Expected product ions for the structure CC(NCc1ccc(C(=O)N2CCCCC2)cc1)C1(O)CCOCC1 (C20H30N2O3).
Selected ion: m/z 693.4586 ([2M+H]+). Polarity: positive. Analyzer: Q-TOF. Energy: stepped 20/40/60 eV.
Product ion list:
m/z: 174.1284,202.1233,329.2236,347.2340
RelativeIntensity: 2,29,23,100
assignment: C12H16N+,C13H16NO+,C20H29N2O2+,C20H31N2O3+
